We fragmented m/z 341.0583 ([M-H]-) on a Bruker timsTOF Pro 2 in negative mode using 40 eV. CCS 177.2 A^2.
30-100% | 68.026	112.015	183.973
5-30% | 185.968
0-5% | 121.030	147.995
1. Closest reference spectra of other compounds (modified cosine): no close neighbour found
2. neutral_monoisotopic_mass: 342.0650
3. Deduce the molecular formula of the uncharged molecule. C14H16Cl2N4O2
4. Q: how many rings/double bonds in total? 8
5. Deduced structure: CC(C)C(O)CNC(=O)c1cnnn1-c1cccc(Cl)c1Cl
